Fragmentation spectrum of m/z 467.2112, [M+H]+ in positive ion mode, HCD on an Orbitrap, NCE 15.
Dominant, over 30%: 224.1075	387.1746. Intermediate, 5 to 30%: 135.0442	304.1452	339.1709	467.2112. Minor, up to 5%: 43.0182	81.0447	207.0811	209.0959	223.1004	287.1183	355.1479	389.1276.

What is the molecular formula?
C25H30N4O3S
What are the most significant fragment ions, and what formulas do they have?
387.1746 C21H27N2O3S+, 355.1479 C20H23N2O2S+, 339.1709 C20H23N2O3+, 304.1452 C19H18N3O+, 224.1075 C15H14NO+, 207.0811 C15H11O+, 81.0447 C4H5N2+
In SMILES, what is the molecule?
COC(=O)C(CCSC)NC(=O)c1ccc(CNCc2cnc[nH]2)cc1-c1ccccc1C
